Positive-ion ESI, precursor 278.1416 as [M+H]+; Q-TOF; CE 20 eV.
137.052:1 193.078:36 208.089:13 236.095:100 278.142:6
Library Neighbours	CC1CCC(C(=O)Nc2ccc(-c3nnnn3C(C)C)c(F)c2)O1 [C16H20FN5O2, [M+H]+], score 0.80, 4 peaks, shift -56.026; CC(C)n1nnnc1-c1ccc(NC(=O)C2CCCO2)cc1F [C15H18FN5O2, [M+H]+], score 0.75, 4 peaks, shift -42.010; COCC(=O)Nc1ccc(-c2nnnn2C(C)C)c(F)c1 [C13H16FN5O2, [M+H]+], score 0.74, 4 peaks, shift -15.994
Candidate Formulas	C13H16FN5O (+1.6 ppm), C12H23NO4S (-1.6 ppm), C10H17F2N5O2 (-2.6 ppm), C13H19N5S (-6.5 ppm); 14 CHNOPSFCl formulas within 10 ppm
Formula	C13H16FN5O
Fragments	236.095 C10H11FN5O+
Neutral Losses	C3H6 (propene) to 236.095
Smiles	CCC(=O)Nc1ccc(-c2nnnn2C(C)C)c(F)c1
Name	N-{3-fluoro-4-[1-(propan-2-yl)-1H-1,2,3,4-tetrazol-5-yl]phenyl}propanamide
